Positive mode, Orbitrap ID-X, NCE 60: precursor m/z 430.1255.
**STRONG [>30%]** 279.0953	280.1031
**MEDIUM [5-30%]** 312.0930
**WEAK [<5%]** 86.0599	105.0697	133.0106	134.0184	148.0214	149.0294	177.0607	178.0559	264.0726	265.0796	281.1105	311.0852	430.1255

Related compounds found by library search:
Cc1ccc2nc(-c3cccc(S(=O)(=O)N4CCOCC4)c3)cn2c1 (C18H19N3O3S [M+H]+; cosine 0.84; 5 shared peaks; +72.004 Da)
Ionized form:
[M+H]+
Possible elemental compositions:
C10H21Cl2F4N9O (0.0 ppm), C21H23N3O3S2 (+0.3 ppm), C9H21ClF4N9O2P (+0.4 ppm), C14H29ClN5O2PS2 (-1.5 ppm), C14H20N7O7P (+4.8 ppm); 111 CHNOPSFCl formulas within 5 ppm
Suggest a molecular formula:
C21H23N3O3S2
Groups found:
aniline nitrogen, sulfonamide, benzene ring, morpholine, thiazole
Elucidated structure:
Cc1ccc(Nc2nc(-c3ccc(S(=O)(=O)N4CCOCC4)cc3)cs2)cc1C
